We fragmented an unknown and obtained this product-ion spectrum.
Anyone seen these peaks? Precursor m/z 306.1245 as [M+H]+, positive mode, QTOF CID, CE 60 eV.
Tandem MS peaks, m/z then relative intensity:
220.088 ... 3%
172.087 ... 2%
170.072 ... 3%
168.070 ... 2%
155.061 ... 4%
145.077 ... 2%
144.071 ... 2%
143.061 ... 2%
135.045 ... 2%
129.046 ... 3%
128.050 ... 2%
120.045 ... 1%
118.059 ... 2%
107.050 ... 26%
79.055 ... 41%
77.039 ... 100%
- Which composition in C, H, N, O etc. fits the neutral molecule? C18H15N3O2
- Resolved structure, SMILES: O=C(Nc1ccc(-c2ncccn2)cc1)c1ccoc1C1CC1
